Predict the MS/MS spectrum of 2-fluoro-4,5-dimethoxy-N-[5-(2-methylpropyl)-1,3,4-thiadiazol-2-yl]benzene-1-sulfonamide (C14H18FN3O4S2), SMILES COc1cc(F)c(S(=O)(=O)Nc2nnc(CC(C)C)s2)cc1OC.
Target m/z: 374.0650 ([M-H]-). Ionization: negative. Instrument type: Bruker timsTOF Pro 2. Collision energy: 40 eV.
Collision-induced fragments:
Tall (30-100%) | 228.9720,243.9959,259.0194
Medium (5-30%) | 139.0202,155.0516,193.0074,242.9878,256.9687
